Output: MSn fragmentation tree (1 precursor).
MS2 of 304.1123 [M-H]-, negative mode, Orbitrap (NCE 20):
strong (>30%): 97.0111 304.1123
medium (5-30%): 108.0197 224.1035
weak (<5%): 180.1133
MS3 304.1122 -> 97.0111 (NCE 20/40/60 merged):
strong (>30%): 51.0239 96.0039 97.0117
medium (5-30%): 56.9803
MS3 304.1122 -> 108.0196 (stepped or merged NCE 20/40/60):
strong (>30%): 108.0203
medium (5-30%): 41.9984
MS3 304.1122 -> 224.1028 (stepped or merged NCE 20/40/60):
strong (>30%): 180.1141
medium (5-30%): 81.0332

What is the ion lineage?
C15H18N3O2S- -(C10H13N3O2)-> C5H5S-
C15H18N3O2S- -(C11H16OS)-> C4H2N3O-
{"formula": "C15H19N3O2S", "smiles": "c1ccsc1CC(=O)Nc1cnn(CC2CCOCC2)c1"}
